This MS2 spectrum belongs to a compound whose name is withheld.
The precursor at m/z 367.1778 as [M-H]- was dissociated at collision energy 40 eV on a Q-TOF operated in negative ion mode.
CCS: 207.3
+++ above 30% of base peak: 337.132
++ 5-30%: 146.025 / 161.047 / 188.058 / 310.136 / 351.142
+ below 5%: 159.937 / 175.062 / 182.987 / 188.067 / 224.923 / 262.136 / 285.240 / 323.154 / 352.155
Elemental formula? C20H24N4O3
Canonical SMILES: COc1cc2cc(C(=O)N3CCC(c4cc(C)n[nH]4)CC3)[nH]c2cc1OC
